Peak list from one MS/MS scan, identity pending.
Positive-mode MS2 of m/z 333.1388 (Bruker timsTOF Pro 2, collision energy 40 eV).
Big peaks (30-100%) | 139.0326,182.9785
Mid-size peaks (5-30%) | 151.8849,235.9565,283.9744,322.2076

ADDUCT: [M+H]+
FORMULA: C16H20N4O2S
SMILES: Cc1nsc(C)c1C(=O)N1CCCC(c2noc(C3CC3)n2)C1
